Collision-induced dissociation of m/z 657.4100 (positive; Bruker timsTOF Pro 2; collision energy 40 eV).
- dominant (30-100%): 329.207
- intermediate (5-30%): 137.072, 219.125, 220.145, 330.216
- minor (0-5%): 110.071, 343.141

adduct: [2M+H]+
formula: C17H24N6O
fragments: 329.207 C17H25N6O+; 220.145 C12H18N3O+; 219.125 C11H15N4O+; 137.072 C7H9N2O+
smiles: CC(C)n1cc(C(=O)N2CCC(N(C)c3cccnn3)CC2)cn1
